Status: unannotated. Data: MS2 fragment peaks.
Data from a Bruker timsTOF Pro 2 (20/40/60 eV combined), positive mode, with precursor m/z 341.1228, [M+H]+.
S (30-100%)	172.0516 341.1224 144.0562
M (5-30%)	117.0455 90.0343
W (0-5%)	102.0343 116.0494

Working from [M+H]+: M = 341.1228 - 1.0073 = 340.1155 Da.
Accurate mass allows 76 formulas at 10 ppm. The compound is C15H15F3N4O2 (+2.4 ppm, 9 rings plus double bonds).
Annotated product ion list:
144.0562 C8H6N3+, loss of C7H10F3NO2
90.0343 C6H4N+, loss of C9H12F3N3O2
Assigned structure O=C(c1cccc(-c2ncn[nH]2)c1)N1CCCC(O)(C(F)(F)F)C1; molecular formula C15H15F3N4O2.
